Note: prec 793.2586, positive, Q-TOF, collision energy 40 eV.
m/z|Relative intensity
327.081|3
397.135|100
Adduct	[2M+H]+
Formula	C17H21FN4O4S
Smiles	Cc1ccc(F)cc1S(=O)(=O)NC1CCN(c2cc(=O)n(C)c(=O)n2C)C1
